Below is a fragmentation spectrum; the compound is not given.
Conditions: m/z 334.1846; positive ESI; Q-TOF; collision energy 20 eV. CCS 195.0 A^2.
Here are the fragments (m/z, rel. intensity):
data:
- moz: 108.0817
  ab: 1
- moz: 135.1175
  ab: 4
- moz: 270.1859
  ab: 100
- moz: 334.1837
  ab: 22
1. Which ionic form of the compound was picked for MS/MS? [M+H]+
2. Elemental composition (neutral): C19H27NO2S
3. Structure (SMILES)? C12CCCCC1CCC(C(=O)Nc1cccc(C[S+](C)[O-])c1)C2
4. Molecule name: N-[3-(methanesulfinylmethyl)phenyl]-decahydronaphthalene-2-carboxamide
